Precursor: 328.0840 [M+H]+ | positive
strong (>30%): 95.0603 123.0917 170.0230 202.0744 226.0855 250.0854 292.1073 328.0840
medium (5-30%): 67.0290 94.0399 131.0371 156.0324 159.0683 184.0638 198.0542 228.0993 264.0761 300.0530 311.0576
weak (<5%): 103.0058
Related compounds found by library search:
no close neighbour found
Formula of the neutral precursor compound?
C12H15Cl2N7
Determine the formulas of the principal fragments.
311.0576 C12H13Cl2N6+, 300.0530 C10H12Cl2N7+, 292.1073 C12H15ClN7+, 264.0761 C10H11ClN7+, 228.0993 C10H10N7+, 184.0638 C8H11ClN3+, 156.0324 C6H7ClN3+, 94.0399 C4H4N3+
Name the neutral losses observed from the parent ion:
H3N (ammonia) to 311.0576, C2H4 (ethylene) to 300.0530, ClH (hydrogen chloride) to 292.1073
Canonical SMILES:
CCN(CC)c1cc(Cl)nc(Nc2cc(Cl)nc(N)n2)n1
Instrument:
Orbitrap ID-X
CE:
45% (normalized)
